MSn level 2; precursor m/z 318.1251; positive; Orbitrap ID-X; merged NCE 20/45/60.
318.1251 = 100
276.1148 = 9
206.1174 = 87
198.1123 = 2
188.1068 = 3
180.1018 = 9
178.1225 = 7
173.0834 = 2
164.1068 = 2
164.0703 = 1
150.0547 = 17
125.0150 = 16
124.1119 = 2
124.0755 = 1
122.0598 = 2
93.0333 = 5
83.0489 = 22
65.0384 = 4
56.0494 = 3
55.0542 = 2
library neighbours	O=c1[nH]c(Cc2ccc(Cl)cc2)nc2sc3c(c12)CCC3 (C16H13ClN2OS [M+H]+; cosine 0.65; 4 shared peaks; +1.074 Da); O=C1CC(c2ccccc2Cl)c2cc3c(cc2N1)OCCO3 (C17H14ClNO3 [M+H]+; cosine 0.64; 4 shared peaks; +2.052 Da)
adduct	[M+H]+
formula	C18H20ClNO2
diagnostic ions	125.0150 = chlorobenzyl
groups	lactam; ketone; benzene ring; aryl chloride
smiles	CN1C(=O)CC(c2ccc(Cl)cc2)C2=C1CC(C)(C)CC2=O
